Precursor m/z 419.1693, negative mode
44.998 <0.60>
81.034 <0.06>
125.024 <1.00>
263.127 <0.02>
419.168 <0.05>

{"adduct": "[M+HCOO]-", "neutral_mass": "374.1729", "candidate_formulas": "C15H31ClO8 (+0.9 ppm), C19H25F3O4 (+1.6 ppm), C21H26O6 (-4.9 ppm); 39 CHNOPSFCl formulas within 5 ppm", "formula": "C21H26O6", "fragments": "125.024 C6H5O3-, 81.034 C5H5O-, 44.998 CHO2-", "np_class": "Terpenoids; Sesquiterpenoids", "smiles": "CC1(C)CCCC2(C)C1C(OC(=O)C=CC=CC=O)C=C1COC(=O)C12O", "name": "Ustusolate e", "instrument": "Orbitrap ID-X", "collision_energy": "15% (normalized)"}
